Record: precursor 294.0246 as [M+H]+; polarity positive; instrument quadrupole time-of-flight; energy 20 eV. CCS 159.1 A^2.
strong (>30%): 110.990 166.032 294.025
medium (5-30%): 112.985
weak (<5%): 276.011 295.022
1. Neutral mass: 293.0180
2. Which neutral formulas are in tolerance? C13H11NO3S2 (-2.4 ppm), C8H6F3N5O2S (-7.2 ppm), C6H3ClF3N9 (+7.2 ppm), C8H8F5NO3S (+9.6 ppm), C14H9F2NS2 (+9.8 ppm); 56 CHNOPSFCl formulas within 10 ppm
3. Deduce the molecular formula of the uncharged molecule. C13H11NO3S2
4. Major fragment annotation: 166.032 C8H8NOS+; 110.990 C5H3OS+
5. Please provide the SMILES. O=C(Nc1sc2c(c1C(=O)O)CCC2)c1ccsc1
